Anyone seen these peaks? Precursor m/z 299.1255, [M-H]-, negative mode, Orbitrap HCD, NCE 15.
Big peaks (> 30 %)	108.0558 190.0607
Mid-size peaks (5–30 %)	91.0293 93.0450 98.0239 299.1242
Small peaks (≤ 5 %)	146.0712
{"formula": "C14H16N6O2", "fragments": "108.0558 C5H6N3-; 98.0239 C4H4NO2-; 91.0293 C5H3N2-", "smiles": "O=C(CCC(=O)NN=Cc1ccc[nH]1)NN=Cc1ccc[nH]1"}
